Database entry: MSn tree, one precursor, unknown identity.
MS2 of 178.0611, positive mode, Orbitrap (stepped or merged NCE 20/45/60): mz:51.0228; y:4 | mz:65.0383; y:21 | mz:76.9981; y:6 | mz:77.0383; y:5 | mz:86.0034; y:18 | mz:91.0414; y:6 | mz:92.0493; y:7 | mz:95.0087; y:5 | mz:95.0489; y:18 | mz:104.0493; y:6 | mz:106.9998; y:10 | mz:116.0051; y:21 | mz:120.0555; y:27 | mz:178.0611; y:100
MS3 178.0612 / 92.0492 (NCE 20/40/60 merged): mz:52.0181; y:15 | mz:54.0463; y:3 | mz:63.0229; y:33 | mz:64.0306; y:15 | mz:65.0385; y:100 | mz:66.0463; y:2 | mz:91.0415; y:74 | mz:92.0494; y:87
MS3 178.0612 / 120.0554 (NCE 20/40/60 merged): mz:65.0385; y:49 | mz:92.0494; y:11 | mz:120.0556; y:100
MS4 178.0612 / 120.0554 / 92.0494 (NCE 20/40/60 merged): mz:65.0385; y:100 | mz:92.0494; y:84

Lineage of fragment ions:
C8H8N3O2+, minus C2H2O2 gives C6H6N3+, minus N2 gives C6H6N+
adduct	[M+H]+
formula	C8H7N3O2
smiles	O=C(O)Cn1nnc2ccccc21
